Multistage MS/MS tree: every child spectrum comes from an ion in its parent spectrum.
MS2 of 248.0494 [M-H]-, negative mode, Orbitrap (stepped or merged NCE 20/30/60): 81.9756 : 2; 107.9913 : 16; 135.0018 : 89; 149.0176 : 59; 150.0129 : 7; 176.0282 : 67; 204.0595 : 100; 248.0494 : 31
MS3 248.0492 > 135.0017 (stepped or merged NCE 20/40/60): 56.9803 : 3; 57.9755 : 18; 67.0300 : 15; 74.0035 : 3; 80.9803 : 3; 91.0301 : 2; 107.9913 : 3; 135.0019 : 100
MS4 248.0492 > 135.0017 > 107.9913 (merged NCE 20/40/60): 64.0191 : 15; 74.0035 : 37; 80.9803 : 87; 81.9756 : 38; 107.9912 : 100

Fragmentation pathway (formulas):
C11H10N3O2S- -(C5H7NO2)-> C6H3N2S- -(CHN)-> C5H2NS-
Best-fit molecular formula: C11H11N3O2S. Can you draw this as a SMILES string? O=C(O)C1CCCN1c1ncnc2sccc12.
